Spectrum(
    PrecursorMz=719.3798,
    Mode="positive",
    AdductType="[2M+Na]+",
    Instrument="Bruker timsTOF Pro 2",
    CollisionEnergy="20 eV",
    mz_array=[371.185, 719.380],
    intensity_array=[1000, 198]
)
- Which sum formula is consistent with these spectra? C21H24N4O
- Write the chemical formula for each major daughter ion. 371.185 C21H24N4NaO+
